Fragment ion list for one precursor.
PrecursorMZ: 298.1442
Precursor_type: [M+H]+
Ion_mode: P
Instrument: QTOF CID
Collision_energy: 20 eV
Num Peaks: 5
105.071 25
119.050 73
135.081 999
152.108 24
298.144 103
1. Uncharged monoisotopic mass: 297.1365
2. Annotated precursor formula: C18H20NO3+
3. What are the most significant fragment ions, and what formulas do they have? 135.081 C9H11O+, 119.050 C8H7O+
4. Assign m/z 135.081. C9H11O+
5. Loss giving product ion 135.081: C9H9NO2
6. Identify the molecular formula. C18H19NO3
7. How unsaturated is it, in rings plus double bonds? 10
8. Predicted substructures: amide, methoxy, benzene ring
9. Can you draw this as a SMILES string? COc1ccc(CCNC(=O)C2Cc3ccccc3O2)cc1
